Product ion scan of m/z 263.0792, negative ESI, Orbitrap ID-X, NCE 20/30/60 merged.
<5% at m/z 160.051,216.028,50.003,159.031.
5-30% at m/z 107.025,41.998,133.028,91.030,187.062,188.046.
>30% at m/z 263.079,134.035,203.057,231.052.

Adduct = [M-H]-
Neutral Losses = CH4O (methanol) to 231.052
Formula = C11H12N4O4
Smiles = COC(=O)C(C)NC(=O)c1ccc2[nH]c(=O)[nH]c2n1
